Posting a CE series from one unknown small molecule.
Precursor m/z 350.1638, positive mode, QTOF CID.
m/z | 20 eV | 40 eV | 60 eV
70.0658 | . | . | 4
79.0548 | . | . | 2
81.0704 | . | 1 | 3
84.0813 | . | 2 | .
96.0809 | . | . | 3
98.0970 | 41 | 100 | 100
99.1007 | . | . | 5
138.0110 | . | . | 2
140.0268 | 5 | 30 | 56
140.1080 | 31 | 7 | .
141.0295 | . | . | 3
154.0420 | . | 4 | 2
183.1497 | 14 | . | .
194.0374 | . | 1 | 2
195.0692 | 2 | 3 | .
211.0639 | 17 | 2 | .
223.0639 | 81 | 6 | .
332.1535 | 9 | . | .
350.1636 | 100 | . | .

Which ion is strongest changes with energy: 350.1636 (C18H25ClN3O2+) at the low end, 98.0970 (C6H12N+) at the high end.
adduct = [M+H]+
fragments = 223.0639 C11H12ClN2O+, 211.0639 C10H12ClN2O+, 183.1497 C10H19N2O+, 140.1080 C8H14NO+, 140.0268 C7H7ClN+, 98.0970 C6H12N+
formula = C18H24ClN3O2
smiles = C1(NC2CCN(c3ccccc3Cl)C2=O)CCN(C(C)=O)CC1C
name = 3-[(1-acetyl-3-methylpiperidin-4-yl)amino]-1-(2-chlorophenyl)pyrrolidin-2-one
